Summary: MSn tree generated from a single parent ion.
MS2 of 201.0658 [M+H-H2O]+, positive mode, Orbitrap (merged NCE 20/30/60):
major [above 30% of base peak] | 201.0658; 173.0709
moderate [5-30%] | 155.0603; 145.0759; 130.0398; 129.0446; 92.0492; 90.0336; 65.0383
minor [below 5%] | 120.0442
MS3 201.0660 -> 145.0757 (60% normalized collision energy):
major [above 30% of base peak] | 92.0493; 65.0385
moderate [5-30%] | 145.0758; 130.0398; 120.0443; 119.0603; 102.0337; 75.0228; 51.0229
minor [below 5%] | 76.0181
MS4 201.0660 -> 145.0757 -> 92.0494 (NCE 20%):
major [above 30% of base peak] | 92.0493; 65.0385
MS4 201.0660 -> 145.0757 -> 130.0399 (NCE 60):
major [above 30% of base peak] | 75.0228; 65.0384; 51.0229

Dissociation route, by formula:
C11H9N2O2+ -(C2O2)-> C9H9N2+ -(C3H3N)-> C6H6N+
formula: C11H10N2O3
smiles: O=C(O)CCc1nc2ccccc2[nH]c1=O
